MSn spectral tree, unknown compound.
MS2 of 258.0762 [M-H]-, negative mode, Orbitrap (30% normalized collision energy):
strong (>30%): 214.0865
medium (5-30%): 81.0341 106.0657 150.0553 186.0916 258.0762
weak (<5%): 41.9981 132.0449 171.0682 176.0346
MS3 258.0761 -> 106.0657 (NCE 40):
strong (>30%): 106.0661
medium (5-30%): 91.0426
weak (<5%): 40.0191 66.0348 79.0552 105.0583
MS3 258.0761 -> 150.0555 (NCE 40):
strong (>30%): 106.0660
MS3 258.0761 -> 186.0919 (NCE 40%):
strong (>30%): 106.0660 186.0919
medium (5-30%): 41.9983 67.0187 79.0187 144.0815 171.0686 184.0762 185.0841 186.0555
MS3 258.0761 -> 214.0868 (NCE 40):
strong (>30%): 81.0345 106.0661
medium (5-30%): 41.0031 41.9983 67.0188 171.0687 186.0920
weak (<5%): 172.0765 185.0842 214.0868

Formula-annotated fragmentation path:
C14H12NO4- -(C7H4O4)-> C7H8N-
C14H12NO4- -(C6H4O2)-> C8H8NO2-
C14H12NO4- -(C2O3)-> C12H12NO-
C14H12NO4- -(CO2)-> C13H12NO2-
formula	C14H13NO4
smiles	Cc1cc(NC(=O)c2ccoc2C)ccc1C(=O)O
name	2-methyl-4-(2-methylfuran-3-amido)benzoic acid
